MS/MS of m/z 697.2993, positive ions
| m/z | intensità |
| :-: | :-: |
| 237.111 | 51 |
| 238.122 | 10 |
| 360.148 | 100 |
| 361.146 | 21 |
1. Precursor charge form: [2M+Na]+
2. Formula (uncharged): C15H20FN5O3
3. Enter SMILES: Cc1nnc(N2CC(F)CC2CN(C)C(=O)NCc2ccoc2)o1
4. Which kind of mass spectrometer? Bruker timsTOF Pro 2
5. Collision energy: 60 eV
6. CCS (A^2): 253.5
